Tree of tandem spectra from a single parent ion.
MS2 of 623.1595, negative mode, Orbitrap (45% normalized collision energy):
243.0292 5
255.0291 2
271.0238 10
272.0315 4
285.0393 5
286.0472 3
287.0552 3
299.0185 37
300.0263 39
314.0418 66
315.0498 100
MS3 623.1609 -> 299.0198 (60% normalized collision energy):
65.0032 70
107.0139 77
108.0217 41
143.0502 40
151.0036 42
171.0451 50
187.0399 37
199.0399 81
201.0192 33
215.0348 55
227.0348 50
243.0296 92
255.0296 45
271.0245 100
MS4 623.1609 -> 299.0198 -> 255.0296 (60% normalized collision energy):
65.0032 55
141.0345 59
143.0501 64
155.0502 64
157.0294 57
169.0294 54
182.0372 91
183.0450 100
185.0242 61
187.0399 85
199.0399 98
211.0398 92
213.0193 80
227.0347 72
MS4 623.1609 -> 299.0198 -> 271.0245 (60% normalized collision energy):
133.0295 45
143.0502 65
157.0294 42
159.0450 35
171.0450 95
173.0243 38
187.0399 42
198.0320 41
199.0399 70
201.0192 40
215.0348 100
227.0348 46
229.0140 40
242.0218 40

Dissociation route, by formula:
C28H31O16- -(C13H24O9)-> C15H7O7- -(CO2)-> C14H7O5-
C28H31O16- -(C13H24O9)-> C15H7O7- -(CO)-> C14H7O6-
1. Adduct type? [M-H]-
2. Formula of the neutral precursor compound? C28H32O16
3. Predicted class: Flavonoid glycosides
4. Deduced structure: O1C(C)C(O)C(O)C(O)C1OCC1OC(Oc2c(-c3ccc(O)c(OC)c3)oc3cc(O)cc(O)c3c2=O)C(O)C(O)C1O
5. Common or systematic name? Narcissoside
